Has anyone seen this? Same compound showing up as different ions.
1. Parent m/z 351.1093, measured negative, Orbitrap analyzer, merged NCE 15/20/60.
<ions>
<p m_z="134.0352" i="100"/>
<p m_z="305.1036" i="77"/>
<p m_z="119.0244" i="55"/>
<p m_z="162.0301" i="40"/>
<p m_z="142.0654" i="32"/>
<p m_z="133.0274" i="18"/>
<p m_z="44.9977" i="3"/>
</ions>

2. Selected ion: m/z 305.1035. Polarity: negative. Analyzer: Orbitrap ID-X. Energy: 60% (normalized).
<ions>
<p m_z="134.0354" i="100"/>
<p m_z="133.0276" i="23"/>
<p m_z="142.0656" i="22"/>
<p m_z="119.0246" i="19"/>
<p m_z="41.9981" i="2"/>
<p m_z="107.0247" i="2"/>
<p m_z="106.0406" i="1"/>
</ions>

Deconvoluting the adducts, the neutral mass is 306.1111 from 351.1093 as [M+HCOO]-, 306.1108 from 305.1035 as [M-H]-.
{"formula": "C17H14N4O2", "fragments": "from the [M-H]- precursor, 142.0656 C10H8N-; 134.0354 C6H4N3O-; 133.0276 C6H3N3O-", "smiles": "O=c1ccc(-c2noc(CCc3c[nH]c4ccccc34)n2)c[nH]1", "name": "5-{5-[2-(1H-INDOL-3-YL)ETHYL]-1,2,4-OXADIAZOL-3-YL}-1,2-DIHYDROPYRIDIN-2-ONE"}
